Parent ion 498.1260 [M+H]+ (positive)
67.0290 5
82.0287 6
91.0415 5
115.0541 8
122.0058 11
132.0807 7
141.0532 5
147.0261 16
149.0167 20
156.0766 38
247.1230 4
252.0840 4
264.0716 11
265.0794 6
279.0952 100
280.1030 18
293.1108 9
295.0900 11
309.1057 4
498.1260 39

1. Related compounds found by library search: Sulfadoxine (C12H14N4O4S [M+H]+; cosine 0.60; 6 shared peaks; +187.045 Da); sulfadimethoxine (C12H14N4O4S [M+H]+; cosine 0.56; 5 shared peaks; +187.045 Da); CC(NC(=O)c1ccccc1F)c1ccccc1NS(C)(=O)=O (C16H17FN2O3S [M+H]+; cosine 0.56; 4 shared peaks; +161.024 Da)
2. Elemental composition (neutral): C23H23N5O4S2
3. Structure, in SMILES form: CCc1ccc(-c2csc(Nc3ccc(S(=O)(=O)Nc4cc(OC)nc(OC)n4)cc3)n2)cc1
4. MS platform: Orbitrap ID-X, MSn scans merged into one pseudo-MS2
5. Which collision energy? stepped or merged NCE 20/40/45/60
